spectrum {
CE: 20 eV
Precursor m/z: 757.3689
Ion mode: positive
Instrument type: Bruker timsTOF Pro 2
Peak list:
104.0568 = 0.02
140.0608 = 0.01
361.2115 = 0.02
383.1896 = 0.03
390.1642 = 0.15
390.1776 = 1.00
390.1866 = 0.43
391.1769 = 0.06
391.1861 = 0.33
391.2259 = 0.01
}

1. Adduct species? [2M+Na]+
2. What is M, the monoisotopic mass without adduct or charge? 367.1896
3. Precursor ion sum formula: C42H50N6NaO6+
4. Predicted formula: C21H25N3O3
5. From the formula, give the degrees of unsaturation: 11
6. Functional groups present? amide, aniline nitrogen, benzene ring, morpholine
7. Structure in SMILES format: O=C(NCC(=O)N(C)Cc1ccccc1N1CCOCC1)c1ccccc1
